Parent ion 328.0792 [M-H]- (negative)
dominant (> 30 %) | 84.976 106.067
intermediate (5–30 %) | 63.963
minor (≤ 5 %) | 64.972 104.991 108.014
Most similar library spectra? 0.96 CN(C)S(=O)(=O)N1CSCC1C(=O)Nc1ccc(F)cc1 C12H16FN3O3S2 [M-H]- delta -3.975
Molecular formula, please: C13H19N3O3S2
Which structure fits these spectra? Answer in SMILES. Cc1cccc(NC(=O)C2CSCN2S(=O)(=O)N(C)C)c1
MS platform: Bruker timsTOF Pro 2
Which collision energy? 60 eV
CCS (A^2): 174.6
